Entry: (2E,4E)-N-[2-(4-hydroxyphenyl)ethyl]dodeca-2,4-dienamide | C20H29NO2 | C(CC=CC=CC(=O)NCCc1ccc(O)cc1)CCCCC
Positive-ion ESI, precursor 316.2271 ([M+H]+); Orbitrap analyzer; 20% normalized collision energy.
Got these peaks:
mass, relative abundance, label
316.2275, 1000, C20H30NO2+
179.1433, 990, C12H19O+
121.0649, 174, C8H9O+
95.0492, 126, C6H7O+
97.1012, 86, C7H13+
161.1323, 79, C12H17+
107.0856, 68, C8H11+
79.0543, 54, C6H7+
81.0336, 41, C5H5O+
95.0856, 38, C7H11+
93.0700, 35, C7H9+
83.0492, 33, C5H7O+
119.0857, 32, C9H11+
238.2159, 32, 
73.0648, 27, 
81.0702, 25, C6H9+
